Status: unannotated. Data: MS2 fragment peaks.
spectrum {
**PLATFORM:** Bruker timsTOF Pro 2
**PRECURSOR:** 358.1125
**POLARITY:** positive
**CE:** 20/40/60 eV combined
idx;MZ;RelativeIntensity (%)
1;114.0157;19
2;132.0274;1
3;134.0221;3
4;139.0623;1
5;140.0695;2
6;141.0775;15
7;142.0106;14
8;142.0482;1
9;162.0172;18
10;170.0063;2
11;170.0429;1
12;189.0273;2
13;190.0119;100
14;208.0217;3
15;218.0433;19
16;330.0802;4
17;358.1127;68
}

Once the [M+H]+ adduct is accounted for, M = 358.1125 - 1.0073 = 357.1052 Da.
93 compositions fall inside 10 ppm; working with C14H14F3N5O3 (+1.0 ppm; RDBE 9).
The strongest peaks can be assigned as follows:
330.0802 C12H11F3N5O3+, loss of ethylene (C2H4)
218.0433 C9H7F3NO2+, loss of C5H8N4O
190.0119 C7H3F3NO2+, loss of C7H12N4O
162.0172 C6H3F3NO+, loss of C8H12N4O2
141.0775 C5H9N4O+, loss of C9H6F3NO2
The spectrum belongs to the C14H14F3N5O3 compound c1(=O)[nH]nc2n1CCN(C(=O)c1ccc(C(F)(F)F)nc1OCC)C2.
